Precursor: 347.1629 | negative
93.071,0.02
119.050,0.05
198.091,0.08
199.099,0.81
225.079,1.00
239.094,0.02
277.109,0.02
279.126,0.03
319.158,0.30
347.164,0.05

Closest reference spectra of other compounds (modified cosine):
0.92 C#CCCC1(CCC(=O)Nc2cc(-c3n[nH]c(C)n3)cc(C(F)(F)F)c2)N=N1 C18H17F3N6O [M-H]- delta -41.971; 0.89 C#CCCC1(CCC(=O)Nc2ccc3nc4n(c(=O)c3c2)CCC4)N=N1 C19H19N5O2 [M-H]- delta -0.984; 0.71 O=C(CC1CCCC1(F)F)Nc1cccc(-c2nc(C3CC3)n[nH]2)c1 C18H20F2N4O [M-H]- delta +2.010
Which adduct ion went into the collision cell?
[M-H]-
Predicted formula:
C19H20N6O
Precursor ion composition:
C19H19N6O-
Can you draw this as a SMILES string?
C#CCCC1(CCC(=O)Nc2cccc(-c3nc(C4CC4)n[nH]3)c2)N=N1
Instrument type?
Bruker timsTOF Pro 2
Energy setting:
20 eV
Collision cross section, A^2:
187.0
